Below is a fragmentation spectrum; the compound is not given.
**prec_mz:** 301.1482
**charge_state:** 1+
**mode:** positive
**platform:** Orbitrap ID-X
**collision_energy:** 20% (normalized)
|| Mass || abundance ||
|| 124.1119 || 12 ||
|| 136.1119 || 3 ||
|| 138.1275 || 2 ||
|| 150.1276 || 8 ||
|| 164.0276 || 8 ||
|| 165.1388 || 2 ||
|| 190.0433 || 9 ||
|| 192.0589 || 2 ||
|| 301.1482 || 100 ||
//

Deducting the [M+H]+ adduct from the precursor gives 301.1482 - 1.0073 = 300.1409 Da.
There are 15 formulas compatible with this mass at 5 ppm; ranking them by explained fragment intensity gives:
C16H20N4S +0.2 ppm, 100%
C15H22ClFN2O +1.5 ppm, 100%
C13H21FN4OS -3.6 ppm, 81%
C10H19F3N4O3 0.0 ppm, 72%
Result: C16H20N4S (+0.2 ppm, RDBE 9). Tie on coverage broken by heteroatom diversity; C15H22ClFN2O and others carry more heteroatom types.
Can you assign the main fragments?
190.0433 C9H8N3S+, loss of C7H13N
164.0276 C7H6N3S+, loss of C9H15N
150.1276 C10H16N+, loss of C6H5N3S
124.1119 C8H14N+, loss of C8H7N3S
Fragment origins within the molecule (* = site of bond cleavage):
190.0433 *C1CN(c2nc3cnccc3s2)C1
150.1276 *CC(C*)N1CC2CCCC2C1
124.1119 *C(*)N1CC2CCCC2C1
Final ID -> c1cc2sc(N3CC(N4CC5CCCC5C4)C3)nc2cn1 | C16H20N4S
The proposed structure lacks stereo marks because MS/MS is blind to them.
